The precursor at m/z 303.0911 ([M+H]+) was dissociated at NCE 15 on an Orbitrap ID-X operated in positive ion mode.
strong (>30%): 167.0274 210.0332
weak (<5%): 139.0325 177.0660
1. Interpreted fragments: 210.0332 C8H8N3O2S+; 167.0274 C7H7N2OS+
2. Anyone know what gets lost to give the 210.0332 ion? C6H7N
3. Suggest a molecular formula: C14H14N4O2S
4. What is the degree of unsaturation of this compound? 10
5. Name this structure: N-{[(6-methyl-3-pyridazinyl)sulfanyl]acetyl}-N'-phenylurea
6. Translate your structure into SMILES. Cc1ccc(SCC(=O)NC(=O)Nc2ccccc2)nn1
